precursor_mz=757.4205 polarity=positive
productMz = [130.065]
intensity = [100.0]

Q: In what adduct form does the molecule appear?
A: [2M+H]+
Q: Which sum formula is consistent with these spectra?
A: C22H26N4O2
Q: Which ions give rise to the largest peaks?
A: 130.065 C9H8N+
Q: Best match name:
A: N-ethyl-3-(2-{ethyl[(1H-indol-5-yl)methyl]amino}acetamido)benzamide
Q: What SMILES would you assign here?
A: CCNC(=O)c1cccc(NC(=O)CN(CC)Cc2ccc3[nH]ccc3c2)c1
Q: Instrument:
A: Bruker timsTOF Pro 2
Q: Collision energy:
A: 60 eV
Q: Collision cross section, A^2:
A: 271.7
